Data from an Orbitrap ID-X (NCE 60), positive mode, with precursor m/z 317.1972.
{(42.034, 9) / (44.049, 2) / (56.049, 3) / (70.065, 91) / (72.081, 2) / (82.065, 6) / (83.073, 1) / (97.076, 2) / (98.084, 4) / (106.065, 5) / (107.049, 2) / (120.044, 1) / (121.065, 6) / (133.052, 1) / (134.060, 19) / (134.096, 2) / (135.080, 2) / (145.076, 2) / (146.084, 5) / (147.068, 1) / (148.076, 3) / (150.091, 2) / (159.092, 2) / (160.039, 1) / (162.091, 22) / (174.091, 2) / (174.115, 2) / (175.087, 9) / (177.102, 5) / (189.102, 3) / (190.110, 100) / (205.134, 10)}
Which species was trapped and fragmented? [M+H]+. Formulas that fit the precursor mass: C17H24N4O2 (0.0 ppm), C17H32OS2 (+1.5 ppm), C10H24N10S (-2.2 ppm); 12 CHNOPSFCl formulas within 5 ppm. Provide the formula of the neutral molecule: C17H24N4O2. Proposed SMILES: COc1ccccc1N1CCN(Cc2nc(C(C)C)no2)CC1.
